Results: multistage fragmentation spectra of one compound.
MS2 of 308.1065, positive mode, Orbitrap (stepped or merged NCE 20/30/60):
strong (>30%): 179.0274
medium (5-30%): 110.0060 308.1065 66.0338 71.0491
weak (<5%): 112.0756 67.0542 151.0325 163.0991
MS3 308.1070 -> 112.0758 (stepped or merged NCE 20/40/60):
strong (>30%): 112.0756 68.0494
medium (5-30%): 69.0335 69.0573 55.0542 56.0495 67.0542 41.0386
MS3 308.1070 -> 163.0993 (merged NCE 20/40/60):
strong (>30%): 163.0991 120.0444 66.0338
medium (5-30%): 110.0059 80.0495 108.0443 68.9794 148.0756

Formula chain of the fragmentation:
C14H18N3O3S+ -(C8H8N2O2S)-> C6H10NO+
1. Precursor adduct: [M+H]+
2. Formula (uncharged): C14H17N3O3S
3. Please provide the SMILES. Cc1nn(C)c2sc(C(=O)N3CCC(CC(=O)O)C3)cc12
